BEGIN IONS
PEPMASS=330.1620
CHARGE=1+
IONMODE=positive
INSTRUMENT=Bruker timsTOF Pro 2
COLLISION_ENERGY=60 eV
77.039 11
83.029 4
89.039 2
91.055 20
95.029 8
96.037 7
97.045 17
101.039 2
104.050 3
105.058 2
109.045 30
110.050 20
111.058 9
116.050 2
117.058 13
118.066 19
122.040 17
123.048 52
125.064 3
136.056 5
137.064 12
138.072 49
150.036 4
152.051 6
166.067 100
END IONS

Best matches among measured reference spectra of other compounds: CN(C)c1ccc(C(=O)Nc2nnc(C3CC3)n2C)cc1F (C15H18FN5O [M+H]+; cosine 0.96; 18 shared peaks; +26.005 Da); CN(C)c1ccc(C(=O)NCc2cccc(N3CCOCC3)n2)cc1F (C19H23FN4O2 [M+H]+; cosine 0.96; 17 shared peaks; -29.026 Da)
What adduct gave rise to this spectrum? [M+H]+
Possible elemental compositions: C18H20FN3O2 (+2.3 ppm), C14H26ClF2NO3 (-6.7 ppm), C16H28NO2PS (-9.5 ppm); 43 CHNOPSFCl formulas within 10 ppm
Based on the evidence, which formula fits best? C18H20FN3O2
Diagnostic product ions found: 109.045 = fluorobenzyl, 77.039 = phenyl
Structure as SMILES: CNC(=O)c1ccc(C)c(NC(=O)c2ccc(N(C)C)c(F)c2)c1
